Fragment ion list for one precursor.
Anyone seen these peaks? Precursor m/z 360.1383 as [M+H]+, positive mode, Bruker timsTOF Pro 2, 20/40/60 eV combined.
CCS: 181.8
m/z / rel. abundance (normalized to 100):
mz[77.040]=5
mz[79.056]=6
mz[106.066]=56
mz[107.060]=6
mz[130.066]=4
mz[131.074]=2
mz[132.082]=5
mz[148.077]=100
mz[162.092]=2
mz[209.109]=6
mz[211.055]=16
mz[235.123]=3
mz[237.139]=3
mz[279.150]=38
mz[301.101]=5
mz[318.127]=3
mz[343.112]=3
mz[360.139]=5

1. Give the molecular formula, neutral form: C18H21N3O3S
2. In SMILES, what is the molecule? CC(=O)Nc1cccc(CN2CCCc3ccc(S(N)(=O)=O)cc32)c1
